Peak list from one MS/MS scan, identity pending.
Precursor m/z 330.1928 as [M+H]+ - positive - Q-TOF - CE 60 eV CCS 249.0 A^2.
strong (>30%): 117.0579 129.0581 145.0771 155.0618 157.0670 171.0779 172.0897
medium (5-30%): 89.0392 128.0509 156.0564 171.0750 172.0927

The [M+H]+ assignment implies a neutral mass of 330.1928 - 1.0073 = 329.1855 Da.
10 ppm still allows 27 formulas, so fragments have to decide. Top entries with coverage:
C17H23N5O2 +1.1 ppm, 95%
C14H24FN5O3 -2.4 ppm, 51%
C12H21F2N9 -9.9 ppm, 57%
Under C17H23N5O2, m/z 172.0897 reads as C10H10N3+; under C12H21F2N9 it has no valid formula.
Top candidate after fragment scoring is C17H23N5O2 at +1.1 ppm with RDBE 9.
Identify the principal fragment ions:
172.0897 C10H10N3+, loss of C7H14N2O2
155.0618 C10H7N2+, loss of C7H17N3O2
145.0771 C9H9N2+, loss of C8H15N3O2
129.0581 C9H7N+, loss of C8H17N4O2
117.0579 C8H7N+, loss of C9H17N4O2
Here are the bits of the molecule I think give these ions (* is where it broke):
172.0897 *c1cccc(Nc2cnn(C)c2)c1
The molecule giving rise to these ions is CN(CC)C(=O)C(C)NC(=O)c1cccc(Nc2cnn(C)c2)c1 (C17H23N5O2).
Stereo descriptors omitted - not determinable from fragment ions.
